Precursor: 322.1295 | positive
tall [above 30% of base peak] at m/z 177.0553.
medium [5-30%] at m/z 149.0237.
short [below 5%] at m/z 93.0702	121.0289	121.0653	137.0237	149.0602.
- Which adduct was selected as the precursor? [M+H]+
- Monoisotopic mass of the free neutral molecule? 321.1212
- Formula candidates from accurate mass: C17H23NOS2 (+0.4 ppm), C7H21F2N7OS2 (+1.6 ppm), C16H19NO6 (+3.1 ppm), C9H16FN7O5 (+7.9 ppm); 44 CHNOPSFCl formulas within 10 ppm
- Formula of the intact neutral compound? C16H19NO6
- Precursor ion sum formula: C16H20NO6+
- Which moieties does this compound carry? carboxylic acid; amide; benzene ring; morpholine
- Molecular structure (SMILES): O=C(O)CC1COCCN1C(=O)c1ccc2c(c1)OCCCO2
- MS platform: Bruker timsTOF Pro 2
- Energy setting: 40 eV
- Collision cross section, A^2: 173.5
